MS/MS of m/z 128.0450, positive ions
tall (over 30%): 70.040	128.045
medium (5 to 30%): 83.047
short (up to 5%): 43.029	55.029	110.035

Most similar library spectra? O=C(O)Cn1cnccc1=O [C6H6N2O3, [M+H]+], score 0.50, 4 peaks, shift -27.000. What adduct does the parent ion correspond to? [M+H]+. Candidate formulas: C4H5N3O2 (-3.6 ppm). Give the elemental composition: C4H5N3O2. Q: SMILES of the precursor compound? C(=O)(O)Cn1cnnc1. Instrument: Orbitrap ID-X, MSn scans merged into one pseudo-MS2. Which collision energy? merged NCE 20/40/45/60.
